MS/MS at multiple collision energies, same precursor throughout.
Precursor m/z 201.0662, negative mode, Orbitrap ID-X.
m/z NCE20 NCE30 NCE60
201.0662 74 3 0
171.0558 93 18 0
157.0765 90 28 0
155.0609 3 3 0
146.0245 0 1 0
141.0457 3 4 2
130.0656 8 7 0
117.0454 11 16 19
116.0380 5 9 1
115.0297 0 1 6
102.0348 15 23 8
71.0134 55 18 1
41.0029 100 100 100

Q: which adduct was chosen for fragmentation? [M-H]-. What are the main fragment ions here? 171.0558 C10H7N2O-; 157.0765 C10H9N2-; 117.0454 C7H5N2-; 102.0348 C7H4N-; 71.0134 C3H3O2-; 41.0029 C2HO-. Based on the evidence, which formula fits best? C11H10N2O2. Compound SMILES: c1cccc(N2CC(C(=O)O)C2)c1C#N.
